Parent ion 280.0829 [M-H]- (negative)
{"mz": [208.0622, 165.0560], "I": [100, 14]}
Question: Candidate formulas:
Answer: C13H15NO6 (+0.9 ppm), C8H16ClN5O4 (+3.9 ppm), C12H10F3N5 (+4.8 ppm), C8H15F4NO5 (+5.5 ppm); 23 CHNOPSFCl formulas within 10 ppm
Question: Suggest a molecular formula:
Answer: C13H15NO6
Question: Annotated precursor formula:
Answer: C13H14NO6-
Question: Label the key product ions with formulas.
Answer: 208.0622 C10H10NO4-; 165.0560 C9H9O3-
Question: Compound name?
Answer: 3-[(8-methoxy-2,3-dihydro-1,4-benzodioxin-6-yl)formamido]propanoic acid
Question: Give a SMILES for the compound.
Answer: COc1cc(C(=O)NCCC(=O)O)cc2c1OCCO2
Question: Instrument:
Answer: Bruker timsTOF Pro 2
Question: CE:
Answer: 40 eV
Question: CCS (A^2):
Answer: 177.6
